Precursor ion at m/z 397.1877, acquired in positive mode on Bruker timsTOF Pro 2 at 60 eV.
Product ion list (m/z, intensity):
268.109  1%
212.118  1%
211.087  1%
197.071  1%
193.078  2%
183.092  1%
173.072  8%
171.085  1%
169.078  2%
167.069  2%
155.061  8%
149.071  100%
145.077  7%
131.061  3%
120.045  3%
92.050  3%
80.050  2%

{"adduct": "[M+H]+", "precursor_ion": "C21H25N4O4+", "formula": "C21H24N4O4", "smiles": "Cn1nc(C(=O)Nc2cccc(C(=O)N3CCCCC3C(=O)O)c2)cc1C1CC1", "name": "1-[3-(5-cyclopropyl-1-methyl-1H-pyrazole-3-amido)benzoyl]piperidine-2-carboxylic acid"}
